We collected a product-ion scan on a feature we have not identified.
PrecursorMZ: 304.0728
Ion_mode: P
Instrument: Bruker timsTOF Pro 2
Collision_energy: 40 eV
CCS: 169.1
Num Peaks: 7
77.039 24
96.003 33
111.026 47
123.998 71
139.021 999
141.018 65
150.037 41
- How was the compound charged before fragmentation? [M+H]+
- Formula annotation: C12H12F3N3OS
- Resolved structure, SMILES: CCc1ccc(C(=O)Nc2cnn(CC(F)(F)F)c2)s1
